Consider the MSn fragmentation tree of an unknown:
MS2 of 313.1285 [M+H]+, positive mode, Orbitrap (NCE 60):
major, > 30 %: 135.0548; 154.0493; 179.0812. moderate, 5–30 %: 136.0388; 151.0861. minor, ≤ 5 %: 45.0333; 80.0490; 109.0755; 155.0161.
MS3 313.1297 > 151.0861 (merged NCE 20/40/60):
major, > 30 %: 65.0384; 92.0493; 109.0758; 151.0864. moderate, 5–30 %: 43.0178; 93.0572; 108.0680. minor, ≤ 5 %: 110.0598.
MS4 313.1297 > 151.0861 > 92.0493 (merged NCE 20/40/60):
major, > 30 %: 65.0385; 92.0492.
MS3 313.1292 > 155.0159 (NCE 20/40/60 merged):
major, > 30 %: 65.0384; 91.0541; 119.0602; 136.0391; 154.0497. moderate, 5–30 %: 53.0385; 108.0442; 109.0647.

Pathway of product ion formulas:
C16H17N4O3+ -(C8H6N2O2)-> C8H11N2O+ -(C2H5NO)-> C6H6N+
- Assigned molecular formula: C16H16N4O3
- 2D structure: Cn1cccc(C(=O)NCCn2cc(-c3ccco3)cn2)c1=O
